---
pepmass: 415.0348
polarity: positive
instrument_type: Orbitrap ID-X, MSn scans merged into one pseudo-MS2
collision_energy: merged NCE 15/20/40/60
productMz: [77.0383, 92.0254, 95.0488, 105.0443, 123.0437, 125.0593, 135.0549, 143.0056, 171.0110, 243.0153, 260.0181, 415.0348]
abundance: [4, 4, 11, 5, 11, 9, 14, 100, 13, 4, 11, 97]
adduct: [M+H]+
neutral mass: 414.0275
candidate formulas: C17H16ClFN2O3S2 (+0.1 ppm), C20H12ClF5S (+1.7 ppm), C13H18O11S2 (-3.7 ppm); 156 CHNOPSFCl formulas within 5 ppm
formula: C17H16ClFN2O3S2
diagnostic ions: 77.0383 = phenyl
smiles: COc1ccc(S(=O)(=O)N2CCN=C2SCc2c(F)cccc2Cl)cc1
